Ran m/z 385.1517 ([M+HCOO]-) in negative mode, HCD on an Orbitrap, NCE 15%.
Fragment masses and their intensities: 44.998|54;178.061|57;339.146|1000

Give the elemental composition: C18H20N4O3. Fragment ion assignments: 339.146 C18H19N4O3-, 178.061 C8H8N3O2-. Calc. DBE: 11. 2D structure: Cc1ccc(CCNC(=O)Cn2c(C)nc3onc(C)c3c2=O)cc1. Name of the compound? 2-{3,6-DIMETHYL-4-OXO-4H,5H-[1,2]OXAZOLO[5,4-D]PYRIMIDIN-5-YL}-N-[2-(4-METHYLPHENYL)ETHYL]ACETAMIDE.
